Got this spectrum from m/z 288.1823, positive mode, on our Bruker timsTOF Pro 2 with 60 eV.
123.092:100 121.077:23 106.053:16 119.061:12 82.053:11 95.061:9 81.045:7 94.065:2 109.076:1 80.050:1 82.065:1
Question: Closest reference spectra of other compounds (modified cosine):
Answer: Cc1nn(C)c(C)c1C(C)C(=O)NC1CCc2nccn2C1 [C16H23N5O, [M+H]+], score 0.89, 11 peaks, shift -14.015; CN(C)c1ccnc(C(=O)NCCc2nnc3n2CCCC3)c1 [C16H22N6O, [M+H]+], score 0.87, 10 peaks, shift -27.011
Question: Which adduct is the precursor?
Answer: [M+H]+
Question: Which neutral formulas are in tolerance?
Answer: C7H23ClFN9 (+0.4 ppm), C15H21N5O (+1.4 ppm), C14H26ClN3O (-4.9 ppm), C9H23F2N5O3 (-6.5 ppm); 9 CHNOPSFCl formulas within 10 ppm
Question: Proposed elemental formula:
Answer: C15H21N5O
Question: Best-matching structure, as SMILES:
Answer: Cc1nn(C)c(C)c1CC(=O)NC1CCc2nccn2C1
